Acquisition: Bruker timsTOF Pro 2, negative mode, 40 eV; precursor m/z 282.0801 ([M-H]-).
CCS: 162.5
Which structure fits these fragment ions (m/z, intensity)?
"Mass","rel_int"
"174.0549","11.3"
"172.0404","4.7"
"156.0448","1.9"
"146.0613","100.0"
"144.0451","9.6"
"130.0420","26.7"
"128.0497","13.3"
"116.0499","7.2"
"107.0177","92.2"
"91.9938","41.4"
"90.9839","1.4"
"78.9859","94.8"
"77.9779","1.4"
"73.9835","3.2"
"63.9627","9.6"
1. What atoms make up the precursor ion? C13H16NO4S-
2. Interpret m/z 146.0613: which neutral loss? C4H8O3S
3. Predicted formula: C13H17NO4S
4. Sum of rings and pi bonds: 6
5. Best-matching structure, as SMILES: CC(C(=O)NC1c2ccccc2CC1O)S(C)(=O)=O
